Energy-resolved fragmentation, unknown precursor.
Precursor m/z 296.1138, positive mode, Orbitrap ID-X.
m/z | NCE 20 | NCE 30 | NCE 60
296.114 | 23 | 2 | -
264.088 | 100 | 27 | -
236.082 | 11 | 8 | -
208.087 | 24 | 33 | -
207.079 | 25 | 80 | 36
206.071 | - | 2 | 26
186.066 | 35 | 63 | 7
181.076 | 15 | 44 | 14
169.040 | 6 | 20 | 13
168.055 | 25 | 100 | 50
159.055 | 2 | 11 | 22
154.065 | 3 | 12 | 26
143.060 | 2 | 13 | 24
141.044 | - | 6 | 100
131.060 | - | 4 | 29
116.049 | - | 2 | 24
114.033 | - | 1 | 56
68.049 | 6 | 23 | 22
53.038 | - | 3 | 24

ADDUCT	[M+H]+
FRAGMENTS	264.088 C14H10N5O+, 53.038 C4H5+
FORMULA	C15H13N5O2
SMILES	COCC#CCn1cnc2c(nnn2-c2ccccc2)c1=O
